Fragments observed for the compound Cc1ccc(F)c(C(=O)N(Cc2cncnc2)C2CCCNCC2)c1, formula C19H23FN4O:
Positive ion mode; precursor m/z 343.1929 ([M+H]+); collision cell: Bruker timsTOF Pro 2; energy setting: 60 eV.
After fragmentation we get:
DOMINANT (30-100%): 98.0966 [C6H12N+], 137.0402 [C8H6FO+], 109.0451 [C7H6F+] | INTERMEDIATE (5-30%): 83.0299, 81.0706 [C6H9+], 69.0705 [C5H9+] | MINOR (0-5%): 79.0549, 70.0655 [C4H8N+], 89.0389 [C7H5+], 96.0815 [C6H10N+], 93.0445 [C5H5N2+]
CCS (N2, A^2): 182.9
